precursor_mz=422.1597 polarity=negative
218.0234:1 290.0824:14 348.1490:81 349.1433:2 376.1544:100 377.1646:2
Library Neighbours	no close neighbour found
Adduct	[M+HCOO]-
Candidate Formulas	C13H29F2N3O3S2 (-0.9 ppm), C18H24ClN5O2 (-0.9 ppm), C23H23NO4 (-3.2 ppm), C15H25ClFN5O3 (-4.0 ppm), C20H28NO2PS (+9.7 ppm); 88 CHNOPSFCl formulas within 10 ppm
Formula	C18H24ClN5O2
Smiles	CN(C)CC(NC(=O)c1cn(C2CCOCC2)nn1)c1ccc(Cl)cc1
Instrument	Bruker timsTOF Pro 2
Collision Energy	20 eV
Ccs	207.6
